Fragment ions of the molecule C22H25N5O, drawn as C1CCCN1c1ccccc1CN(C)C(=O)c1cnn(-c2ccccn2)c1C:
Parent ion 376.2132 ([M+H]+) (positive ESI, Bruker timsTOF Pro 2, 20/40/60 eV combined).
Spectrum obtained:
376.2146 4
186.0671 13
160.1129 100
158.0974 4
118.0661 8
91.0555 5
